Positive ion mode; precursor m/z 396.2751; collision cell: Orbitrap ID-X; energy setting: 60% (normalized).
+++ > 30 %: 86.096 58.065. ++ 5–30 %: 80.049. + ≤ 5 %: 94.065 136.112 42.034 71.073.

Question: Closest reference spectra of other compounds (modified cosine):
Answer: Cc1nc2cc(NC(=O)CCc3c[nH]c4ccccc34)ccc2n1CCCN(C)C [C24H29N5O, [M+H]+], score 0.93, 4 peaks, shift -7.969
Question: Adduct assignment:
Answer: [M+H]+
Question: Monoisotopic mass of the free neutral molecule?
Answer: 395.2685
Question: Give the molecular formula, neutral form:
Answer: C23H33N5O
Question: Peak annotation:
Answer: 86.096 C5H12N+; 80.049 C5H6N+; 58.065 C3H8N+
Question: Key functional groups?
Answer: amide; tertiary amine; benzene ring; imidazole
Question: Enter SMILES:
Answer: Cc1nc2cc(NC(=O)C(CC(C)C)n3cccc3)ccc2n1CCCN(C)C
